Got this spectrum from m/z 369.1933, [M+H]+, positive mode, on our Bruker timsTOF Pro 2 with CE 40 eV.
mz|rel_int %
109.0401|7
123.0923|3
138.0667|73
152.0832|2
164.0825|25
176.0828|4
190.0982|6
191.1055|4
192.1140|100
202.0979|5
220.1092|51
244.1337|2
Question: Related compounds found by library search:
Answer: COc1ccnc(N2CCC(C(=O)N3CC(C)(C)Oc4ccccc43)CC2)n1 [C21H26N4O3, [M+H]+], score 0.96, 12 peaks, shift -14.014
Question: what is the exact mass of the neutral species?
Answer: 368.1848
Question: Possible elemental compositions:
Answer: C17H33FO3S2 (+1.4 ppm), C20H24N4O3 (+3.2 ppm), C12H28N6O5S (+5.0 ppm), C25H24N2O (-7.7 ppm), C14H29ClN4O5 (+9.2 ppm); 57 CHNOPSFCl formulas within 10 ppm
Question: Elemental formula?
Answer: C20H24N4O3
Question: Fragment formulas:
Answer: 220.1092 C11H14N3O2+; 192.1140 C10H14N3O+; 138.0667 C6H8N3O+
Question: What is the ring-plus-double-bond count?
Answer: 11
Question: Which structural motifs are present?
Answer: amide, methoxy, benzene ring, piperidine, pyrimidine
Question: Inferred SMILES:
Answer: COc1ccnc(N2CCC(C(=O)N3c4ccccc4OCC3C)CC2)n1
